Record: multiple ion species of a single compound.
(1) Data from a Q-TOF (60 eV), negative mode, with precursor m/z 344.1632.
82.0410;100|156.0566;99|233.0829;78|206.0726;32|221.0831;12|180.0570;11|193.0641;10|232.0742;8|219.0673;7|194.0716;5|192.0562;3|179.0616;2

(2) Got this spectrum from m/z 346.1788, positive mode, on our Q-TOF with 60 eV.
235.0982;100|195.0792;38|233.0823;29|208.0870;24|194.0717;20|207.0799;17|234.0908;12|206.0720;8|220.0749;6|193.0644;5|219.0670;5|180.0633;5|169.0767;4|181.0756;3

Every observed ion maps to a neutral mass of 345.1705 from 344.1632 as [M-H]-; 345.1715 from 346.1788 as [M+H]+.
Which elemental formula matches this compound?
C19H19N7
Major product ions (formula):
from the [M+H]+ precursor, 235.0982 C14H11N4+, 233.0823 C14H9N4+, 208.0870 C13H10N3+, 195.0792 C12H9N3+, 194.0717 C12H8N3+
Putative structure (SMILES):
CCn1cnnc1CCNc1cc(C)c(C#N)c2nc3ccccc3n12
